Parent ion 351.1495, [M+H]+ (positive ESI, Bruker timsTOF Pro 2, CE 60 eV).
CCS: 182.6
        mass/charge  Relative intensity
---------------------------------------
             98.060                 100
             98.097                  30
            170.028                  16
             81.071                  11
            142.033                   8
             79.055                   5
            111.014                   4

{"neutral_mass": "350.1413", "precursor_ion": "C16H23N4O3S+", "fragments": "142.033 C6H8NOS+; 98.097 C6H12N+; 98.060 C5H8NO+; 81.071 C6H9+; 79.055 C6H7+", "formula": "C16H22N4O3S", "rdbe": "8", "groups": "amide; methoxy; thiazole", "smiles": "n1oc(-c2sc(COC)nc2C)nc1C1(NC(C)=O)CCCCC1"}
